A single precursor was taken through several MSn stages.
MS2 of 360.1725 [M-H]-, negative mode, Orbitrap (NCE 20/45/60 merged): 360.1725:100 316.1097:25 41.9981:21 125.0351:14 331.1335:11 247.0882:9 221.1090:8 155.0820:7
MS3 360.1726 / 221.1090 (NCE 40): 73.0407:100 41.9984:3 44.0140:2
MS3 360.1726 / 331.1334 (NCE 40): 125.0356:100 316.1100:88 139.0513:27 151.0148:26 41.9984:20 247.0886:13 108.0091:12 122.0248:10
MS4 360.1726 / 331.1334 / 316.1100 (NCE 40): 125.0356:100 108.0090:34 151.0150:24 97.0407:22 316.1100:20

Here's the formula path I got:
C19H23FN3O3-, minus C2H5 gives C17H18FN3O3-, minus CH3 gives C16H15FN3O3-
Identify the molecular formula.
C19H24FN3O3
Deduced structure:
CCC1(CC)NC(=O)N(CC(=O)NC2CCCc3ccc(F)cc32)C1=O
